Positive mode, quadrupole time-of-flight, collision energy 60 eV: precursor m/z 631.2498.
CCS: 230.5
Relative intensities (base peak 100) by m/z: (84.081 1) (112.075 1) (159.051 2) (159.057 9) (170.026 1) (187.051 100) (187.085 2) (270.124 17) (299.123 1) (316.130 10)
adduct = [2M+H]+
formula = C16H17N3O4
fragments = 316.130 C16H18N3O4+, 270.124 C15H16N3O2+, 187.051 C10H7N2O2+, 159.057 C9H7N2O+
smiles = Cc1nc(-c2cccc(C(=O)N3CCCC(C(=O)O)C3)c2)no1
